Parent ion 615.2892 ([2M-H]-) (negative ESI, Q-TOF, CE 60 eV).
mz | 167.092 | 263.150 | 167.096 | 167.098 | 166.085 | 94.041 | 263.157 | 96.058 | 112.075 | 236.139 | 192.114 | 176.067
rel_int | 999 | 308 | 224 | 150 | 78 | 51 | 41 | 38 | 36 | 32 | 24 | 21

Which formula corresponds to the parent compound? C14H20N4O4. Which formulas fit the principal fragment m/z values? 167.096 C7H11N4O-; 112.075 C6H10NO-; 96.058 C4H6N3-; 94.041 C4H4N3-. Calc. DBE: 7. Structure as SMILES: CC(NC(=O)C1CCCC1)C(=O)Nc1cnn(CC(=O)O)c1.
